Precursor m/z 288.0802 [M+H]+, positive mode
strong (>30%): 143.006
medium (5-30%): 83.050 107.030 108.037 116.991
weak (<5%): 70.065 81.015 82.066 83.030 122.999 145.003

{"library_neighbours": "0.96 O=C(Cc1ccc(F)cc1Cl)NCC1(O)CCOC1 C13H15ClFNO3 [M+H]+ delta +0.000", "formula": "C13H15ClFNO3", "precursor_ion": "C13H16ClFNO3+", "fragments": "143.006 C7H5ClF+; 108.037 C7H5F+; 107.030 C7H4F+; 83.050 C5H7O+; 82.066 C5H8N+", "smiles": "O=C(Cc1c(F)cccc1Cl)NCC1(O)CCOC1", "name": "2-(2-chloro-6-fluorophenyl)-N-[(3-hydroxyoxolan-3-yl)methyl]acetamide", "instrument": "Bruker timsTOF Pro 2", "collision_energy": "60 eV", "ccs": "160.2"}
